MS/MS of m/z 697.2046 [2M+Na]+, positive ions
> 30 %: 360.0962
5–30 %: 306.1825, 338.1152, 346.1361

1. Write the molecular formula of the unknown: C13H18F3N3O2S
2. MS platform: Bruker timsTOF Pro 2
3. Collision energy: 20 eV
4. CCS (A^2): 245.2
